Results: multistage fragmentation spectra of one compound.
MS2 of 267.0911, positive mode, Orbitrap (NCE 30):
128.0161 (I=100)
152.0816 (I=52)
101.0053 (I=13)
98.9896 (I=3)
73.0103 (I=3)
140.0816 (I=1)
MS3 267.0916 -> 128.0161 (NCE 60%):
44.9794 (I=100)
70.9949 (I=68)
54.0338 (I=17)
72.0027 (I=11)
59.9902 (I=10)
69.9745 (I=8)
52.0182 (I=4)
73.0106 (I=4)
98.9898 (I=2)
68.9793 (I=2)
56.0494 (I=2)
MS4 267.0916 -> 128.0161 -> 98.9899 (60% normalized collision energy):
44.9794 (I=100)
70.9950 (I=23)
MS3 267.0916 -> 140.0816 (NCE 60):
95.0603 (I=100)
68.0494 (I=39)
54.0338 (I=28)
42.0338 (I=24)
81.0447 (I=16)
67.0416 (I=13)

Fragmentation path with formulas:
C11H15N4O2S+ -(C6H9N3O)-> C5H6NOS+ -(CH3N)-> C4H3OS+
C11H15N4O2S+ -(C5H5NOS)-> C6H10N3O+
Q: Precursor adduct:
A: [M+H]+
Q: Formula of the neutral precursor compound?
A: C11H14N4O2S
Q: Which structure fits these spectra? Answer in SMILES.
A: COc1nscc1CN(C)c1nccc(CO)n1
